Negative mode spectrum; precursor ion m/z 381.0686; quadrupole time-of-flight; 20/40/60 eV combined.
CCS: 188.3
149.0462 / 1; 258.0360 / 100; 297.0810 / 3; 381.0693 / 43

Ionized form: [M-H]-. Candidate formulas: C17H19ClN2O4S (+1.2 ppm), C14H17ClF6O3 (-3.0 ppm), C23H14N2O2S (-4.5 ppm), C14H14F4N2O6 (-7.6 ppm); 192 CHNOPSFCl formulas within 10 ppm. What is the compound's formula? C17H19ClN2O4S. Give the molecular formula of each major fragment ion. 258.0360 C11H13ClNO2S-. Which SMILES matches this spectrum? Clc1ccc(S(=O)(=O)N2CCCCC2)cc1C(=O)NCc1ccco1.
